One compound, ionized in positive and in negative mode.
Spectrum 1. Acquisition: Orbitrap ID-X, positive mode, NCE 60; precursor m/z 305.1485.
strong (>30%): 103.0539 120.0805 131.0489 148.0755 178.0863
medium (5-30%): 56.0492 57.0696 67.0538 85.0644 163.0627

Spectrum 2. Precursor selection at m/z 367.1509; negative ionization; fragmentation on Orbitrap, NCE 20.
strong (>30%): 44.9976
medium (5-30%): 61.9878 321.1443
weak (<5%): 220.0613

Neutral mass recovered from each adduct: 322.1518 from 305.1485 as [M+H-H2O]+, 322.1527 from 367.1509 as [M+HCOO]-.
{"formula": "C16H22N2O5", "fragments": "from the [M+H-H2O]+ precursor, 178.0863 C10H12NO2+, 148.0755 C9H10NO+, 131.0489 C9H7O+, 120.0805 C8H10N+, 103.0539 C8H7+", "smiles": "CC(O)(CNC(=O)NC1CCOCC1)c1ccc2c(c1)OCO2"}
